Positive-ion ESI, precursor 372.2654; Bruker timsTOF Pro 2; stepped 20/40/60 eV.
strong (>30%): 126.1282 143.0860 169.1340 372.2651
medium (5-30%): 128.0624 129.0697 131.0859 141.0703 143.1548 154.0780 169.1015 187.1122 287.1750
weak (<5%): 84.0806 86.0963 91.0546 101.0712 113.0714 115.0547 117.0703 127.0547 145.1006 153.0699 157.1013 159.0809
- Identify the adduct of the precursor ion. [M+H]+
- what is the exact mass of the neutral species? 371.2573
- Candidate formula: C22H33N3O2
- Formula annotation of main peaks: 187.1122 C13H15O+; 169.1340 C9H17N2O+; 143.0860 C11H11+; 128.0624 C10H8+; 126.1282 C8H16N+
- Suggested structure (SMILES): CC(CN1CCCCC1)NC(=O)NC1c2ccccc2CC12CCOCC2
